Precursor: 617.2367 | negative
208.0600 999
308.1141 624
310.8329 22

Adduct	[2M-H]-
Formula	C15H19NO6
Fragments	308.1141 C15H18NO6-, 208.0600 C10H10NO4-
Groups	carboxylic acid; amide; methoxy; benzene ring
Smiles	COc1cc(C(=O)NCC(C)(C)C(=O)O)cc2c1OCCO2
Instrument	Bruker timsTOF Pro 2
Collision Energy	60 eV
Ccs	234.0
